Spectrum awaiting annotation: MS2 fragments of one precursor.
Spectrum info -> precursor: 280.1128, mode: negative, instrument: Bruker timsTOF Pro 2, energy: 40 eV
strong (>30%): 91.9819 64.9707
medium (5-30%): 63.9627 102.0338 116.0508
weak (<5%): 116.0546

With [M-H]- as the ion type, we get M = 280.1128 + 1.0073 = 281.1201.
22 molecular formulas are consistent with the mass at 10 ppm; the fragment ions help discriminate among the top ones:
C13H19N3O2S +1.0 ppm, 100%
C10H20FN3O3S -3.1 ppm, 92%
C11H24NO3PS -4.9 ppm, 92%
C12H24ClNO2S -5.5 ppm, 92%
C14H20NO3P +7.1 ppm, 56%
Formula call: C13H19N3O2S | +1.0 ppm | RDBE 6
Annotated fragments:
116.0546 C5H10NS-, loss of C8H8N2O2
116.0508 C8H6N-, loss of C5H12N2O2S
102.0338 C7H4N-, loss of C6H14N2O2S
91.9819 CH2NO2S-, loss of C12H16N2
64.9707 HO2S-, loss of C13H17N3
63.9627 O2S-, loss of C13H18N3
Which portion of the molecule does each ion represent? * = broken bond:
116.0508 *Cc1cccc(C#N)c1
102.0338 *c1cccc(C#N)c1
Compound: CCCC(N)CNS(=O)(=O)Cc1cccc(C#N)c1; Formula: C13H19N3O2S
